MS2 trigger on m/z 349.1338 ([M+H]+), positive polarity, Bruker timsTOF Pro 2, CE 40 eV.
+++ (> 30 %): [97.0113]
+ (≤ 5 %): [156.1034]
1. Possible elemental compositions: C16H20N4O3S (+2.6 ppm), C13H24ClF3N2OS (+4.4 ppm), C11H27Cl2N4O2P (+4.8 ppm); 87 CHNOPSFCl formulas within 10 ppm
2. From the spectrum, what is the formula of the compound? C16H20N4O3S
3. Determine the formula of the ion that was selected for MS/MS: C16H21N4O3S+
4. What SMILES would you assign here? O=C(O)CCC1CCCN(C(=O)c2cn(Cc3cccs3)nn2)C1
